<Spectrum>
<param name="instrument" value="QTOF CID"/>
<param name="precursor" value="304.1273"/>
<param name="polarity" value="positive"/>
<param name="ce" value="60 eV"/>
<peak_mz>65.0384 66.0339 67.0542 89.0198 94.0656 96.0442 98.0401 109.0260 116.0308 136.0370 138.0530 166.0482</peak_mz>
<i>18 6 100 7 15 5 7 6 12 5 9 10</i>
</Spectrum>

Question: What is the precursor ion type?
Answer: [M+H]+
Question: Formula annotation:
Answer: C13H16F3N3O2
Question: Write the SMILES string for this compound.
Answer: N#CC1(C(=O)N2CC(C(N)=O)C(C(F)(F)F)C2)CCCC1
